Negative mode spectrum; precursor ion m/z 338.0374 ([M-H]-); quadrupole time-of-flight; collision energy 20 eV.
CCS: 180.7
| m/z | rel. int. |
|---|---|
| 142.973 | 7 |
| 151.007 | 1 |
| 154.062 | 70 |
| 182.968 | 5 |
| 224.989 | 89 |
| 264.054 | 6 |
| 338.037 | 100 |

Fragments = 182.968 C8H4ClOS-, 154.062 C6H8N3O2-, 142.973 C6H4ClS-
Formula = C14H14ClN3O3S
Rdbe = 9
Smiles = O=C(CSc1ccccc1Cl)Nc1nnc(C2CCCO2)o1
